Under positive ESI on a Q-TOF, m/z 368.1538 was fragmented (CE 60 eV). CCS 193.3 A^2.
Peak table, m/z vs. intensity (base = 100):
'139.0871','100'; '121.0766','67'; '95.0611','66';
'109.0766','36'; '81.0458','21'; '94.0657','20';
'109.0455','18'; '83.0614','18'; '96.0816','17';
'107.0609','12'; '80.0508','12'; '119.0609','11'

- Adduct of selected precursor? [M+H]+
- Possible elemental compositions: C18H23ClFN3O2 (+0.7 ppm), C11H25N7O3S2 (+1.3 ppm), C10H20F2N9O2P (+5.3 ppm), C15H21N5O6 (-7.2 ppm), C10H24F3N5O4S (-9.8 ppm); 74 CHNOPSFCl formulas within 10 ppm
- Formula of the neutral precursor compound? C18H23ClFN3O2
- What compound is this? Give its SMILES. OCCn1nccc1C1CCN(CCOc2ccc(Cl)c(F)c2)CC1
